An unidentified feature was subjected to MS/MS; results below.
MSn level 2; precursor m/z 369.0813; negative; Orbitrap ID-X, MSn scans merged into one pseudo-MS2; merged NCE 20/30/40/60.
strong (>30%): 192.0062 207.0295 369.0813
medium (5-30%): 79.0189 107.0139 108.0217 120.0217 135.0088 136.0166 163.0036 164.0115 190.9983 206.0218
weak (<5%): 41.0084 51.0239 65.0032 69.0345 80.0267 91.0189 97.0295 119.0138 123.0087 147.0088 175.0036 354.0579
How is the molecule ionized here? [M-H]-. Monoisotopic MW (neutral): 370.0900. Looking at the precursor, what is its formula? C16H17O10-. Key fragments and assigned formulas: 207.0295 C10H7O5-, 206.0218 C10H6O5-, 192.0062 C9H4O5-, 190.9983 C9H3O5-, 164.0115 C8H4O4-, 163.0036 C8H3O4-, 108.0217 C6H4O2-, 79.0189 C5H3O-. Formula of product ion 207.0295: C10H7O5-. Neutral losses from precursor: C6H10O5 (an anhydrohexose) to 207.0295. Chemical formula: C16H18O10. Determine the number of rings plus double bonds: 8. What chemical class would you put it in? Coumarin glycosides. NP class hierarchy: Shikimates and Phenylpropanoids; Coumarins; Simple coumarins. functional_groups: phenol, alcohol, methoxy, glycoside, benzene ring. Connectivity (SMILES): COc1cc2ccc(=O)oc2c(OC2OC(CO)C(O)C(O)C2O)c1O. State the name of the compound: Fraxin. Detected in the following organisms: Fraxinus ornus, Fraxinus longicuspis and 10 more.
